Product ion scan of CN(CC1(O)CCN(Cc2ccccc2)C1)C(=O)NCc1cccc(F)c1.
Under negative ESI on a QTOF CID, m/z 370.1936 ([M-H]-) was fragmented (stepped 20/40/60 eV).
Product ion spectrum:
strong (>30%): 150.036 [C8H5FNO-] 219.150 [C13H19N2O-] 370.192 [C21H25FN3O2-]
medium (5-30%): 122.040 [C7H5FN-] 195.095 [C10H12FN2O-]
weak (<5%): 77.041 86.062 [C4H8NO-] 95.030 [C6H4F-] 96.045 [C5H6NO-] 98.060 [C5H8NO-]
